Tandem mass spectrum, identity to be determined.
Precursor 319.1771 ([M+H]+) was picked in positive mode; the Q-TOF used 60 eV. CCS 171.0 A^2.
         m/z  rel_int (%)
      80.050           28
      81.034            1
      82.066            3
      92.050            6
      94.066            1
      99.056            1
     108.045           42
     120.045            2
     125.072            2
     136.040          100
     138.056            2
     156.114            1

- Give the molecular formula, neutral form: C16H22N4O3
- SMILES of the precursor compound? CCOc1nc(C)ccc1C(=O)N1CCC2C(C1)NC(=O)N2C
